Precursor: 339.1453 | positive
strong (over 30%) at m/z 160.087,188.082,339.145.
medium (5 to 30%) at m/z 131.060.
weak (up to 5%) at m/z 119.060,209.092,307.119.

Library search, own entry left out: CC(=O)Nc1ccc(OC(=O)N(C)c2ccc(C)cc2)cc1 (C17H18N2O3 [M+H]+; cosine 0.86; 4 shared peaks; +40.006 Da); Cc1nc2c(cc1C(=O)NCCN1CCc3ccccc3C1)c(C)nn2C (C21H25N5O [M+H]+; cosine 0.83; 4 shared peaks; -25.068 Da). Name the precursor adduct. [M+H]+. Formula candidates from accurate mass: C18H18N4O3 (+0.4 ppm), C10H19F5N4O3 (+0.9 ppm), C13H21F3N4OS (-2.3 ppm), C13H27ClN4S2 (+4.3 ppm), C11H15FN10O2 (+5.0 ppm); 28 CHNOPSFCl formulas within 5 ppm. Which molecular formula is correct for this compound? C18H18N4O3. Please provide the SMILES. COC(=O)c1ccccc1NC(=O)CNCn1cnc2ccccc21. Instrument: Orbitrap ID-X. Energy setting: NCE 15%.
